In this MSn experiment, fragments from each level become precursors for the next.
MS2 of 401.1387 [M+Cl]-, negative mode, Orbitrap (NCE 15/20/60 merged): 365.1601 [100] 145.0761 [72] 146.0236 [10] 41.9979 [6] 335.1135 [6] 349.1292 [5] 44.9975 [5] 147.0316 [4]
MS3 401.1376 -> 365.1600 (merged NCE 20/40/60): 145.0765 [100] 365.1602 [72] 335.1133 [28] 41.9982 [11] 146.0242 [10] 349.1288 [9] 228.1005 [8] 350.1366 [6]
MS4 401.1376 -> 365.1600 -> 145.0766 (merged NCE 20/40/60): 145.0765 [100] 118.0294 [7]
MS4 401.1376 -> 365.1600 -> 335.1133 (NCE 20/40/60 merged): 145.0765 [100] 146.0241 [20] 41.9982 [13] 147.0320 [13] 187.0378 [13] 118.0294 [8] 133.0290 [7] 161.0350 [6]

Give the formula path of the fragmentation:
C20H22ClN4O3- -(ClH)-> C20H21N4O3- -(C2H6)-> C18H15N4O3-
formula	C20H22N4O3
smiles	COc1ccc(Cc2n[nH]c(Nc3cc(C)cc(C)c3)nc2=O)cc1OC
